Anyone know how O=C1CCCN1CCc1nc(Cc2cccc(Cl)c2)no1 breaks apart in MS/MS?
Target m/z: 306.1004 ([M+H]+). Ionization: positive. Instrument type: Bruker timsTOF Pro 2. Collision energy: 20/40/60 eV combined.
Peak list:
abundant (> 30 %) | 86.061 [C4H8NO+]; 125.016 [C7H6Cl+]; 132.069 [C8H8N2+]; 167.038 [C8H8ClN2+]; 221.048 [C11H10ClN2O+]
less abundant (5–30 %) | 89.039 [C7H5+]; 98.060 [C5H8NO+]; 99.000; 131.061 [C8H7N2+]; 140.071; 306.101 [C15H17ClN3O2+]
low abundance (≤ 5 %) | 104.050; 186.080
CCS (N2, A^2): 166.5
